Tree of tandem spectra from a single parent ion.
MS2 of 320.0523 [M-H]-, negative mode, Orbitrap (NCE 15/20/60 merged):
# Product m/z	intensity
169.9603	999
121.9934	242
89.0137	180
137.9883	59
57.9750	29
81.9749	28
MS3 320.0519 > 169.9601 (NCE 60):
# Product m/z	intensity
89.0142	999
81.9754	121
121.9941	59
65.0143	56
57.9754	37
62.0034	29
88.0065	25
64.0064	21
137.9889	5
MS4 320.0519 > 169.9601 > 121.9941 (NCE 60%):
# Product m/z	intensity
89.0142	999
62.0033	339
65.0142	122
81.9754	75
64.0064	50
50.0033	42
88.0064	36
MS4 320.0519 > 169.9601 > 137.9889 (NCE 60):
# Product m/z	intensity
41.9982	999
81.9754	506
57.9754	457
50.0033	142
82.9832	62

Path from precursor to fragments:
C14H14N3O2S2- -(C9H12NO)-> C5H2N2OS2- -(OS)-> C5H2N2S-
C14H14N3O2S2- -(C9H12NO)-> C5H2N2OS2- -(S)-> C5H2N2OS-
1. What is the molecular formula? C14H15N3O2S2
2. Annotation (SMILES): COc1c(C)cnc(C[S+]([O-])c2nc3sccc3[nH]2)c1C
